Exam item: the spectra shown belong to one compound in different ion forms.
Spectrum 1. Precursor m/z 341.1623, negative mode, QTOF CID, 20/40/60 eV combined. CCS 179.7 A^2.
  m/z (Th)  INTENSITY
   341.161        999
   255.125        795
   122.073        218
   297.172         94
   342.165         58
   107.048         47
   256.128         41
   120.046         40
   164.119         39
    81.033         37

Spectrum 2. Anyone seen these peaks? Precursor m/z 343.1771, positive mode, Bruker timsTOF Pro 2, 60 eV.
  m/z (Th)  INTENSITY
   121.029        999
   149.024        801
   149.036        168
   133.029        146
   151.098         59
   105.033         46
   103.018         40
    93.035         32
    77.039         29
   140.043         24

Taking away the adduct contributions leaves 342.1696 from 341.1623 as [M-H]-; 342.1698 from 343.1771 as [M+H]+.
formula: C18H22N4O3
fragments: from the [M+H]+ precursor, 151.098 C7H11N4+; 149.024 C8H5O3+; 133.029 C8H5O2+; 121.029 C7H5O2+; 105.033 C7H5O+
smiles: CC(C)n1cnnc1C1CCCN(C(=O)c2cccc(C(=O)O)c2)C1
name: 3-{3-[4-(propan-2-yl)-4H-1,2,4-triazol-3-yl]piperidine-1-carbonyl}benzoic acid
